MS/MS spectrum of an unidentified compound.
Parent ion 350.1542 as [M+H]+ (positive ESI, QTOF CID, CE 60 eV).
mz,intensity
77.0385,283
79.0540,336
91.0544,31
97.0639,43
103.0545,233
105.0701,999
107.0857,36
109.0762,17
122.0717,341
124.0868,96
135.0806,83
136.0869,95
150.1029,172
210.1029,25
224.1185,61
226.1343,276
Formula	C17H23N3O3S
Groups	methoxy, benzene ring
Smiles	COc1ccc(C)cc1CS(=O)(=O)Cc1nnc(C2CCC2)n1C
